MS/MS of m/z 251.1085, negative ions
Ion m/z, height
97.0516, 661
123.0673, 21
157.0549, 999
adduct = [M-H]-
formula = C10H16N6S
rdbe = 6
class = Imidazoles
name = cimetidine
smiles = CN=C(NC#N)NCCSCc1nc[nH]c1C
instrument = Orbitrap ID-X
collision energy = NCE 15%
